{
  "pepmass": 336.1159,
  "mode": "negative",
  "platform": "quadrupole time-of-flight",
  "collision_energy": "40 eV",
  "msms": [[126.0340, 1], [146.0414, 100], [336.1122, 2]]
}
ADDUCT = [M-H]-
FORMULA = C19H16FN3O2
RDBE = 13
SMILES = CN(C)C(=O)c1cccc(NC(=O)c2cnc3ccc(F)cc3c2)c1
